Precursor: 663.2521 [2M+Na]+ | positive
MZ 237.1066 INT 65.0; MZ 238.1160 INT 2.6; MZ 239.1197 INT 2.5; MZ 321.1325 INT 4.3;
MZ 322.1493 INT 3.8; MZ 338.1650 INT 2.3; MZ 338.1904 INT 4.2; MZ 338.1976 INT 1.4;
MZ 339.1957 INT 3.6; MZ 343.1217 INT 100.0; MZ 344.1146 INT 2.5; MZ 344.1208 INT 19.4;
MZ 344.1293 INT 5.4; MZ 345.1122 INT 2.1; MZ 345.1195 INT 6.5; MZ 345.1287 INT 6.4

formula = C15H20N4O2S
smiles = Cc1nc(C2CCCN2CC(=O)NCCc2ccsc2)no1
instrument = Bruker timsTOF Pro 2
collision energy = 40 eV
ccs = 249.8
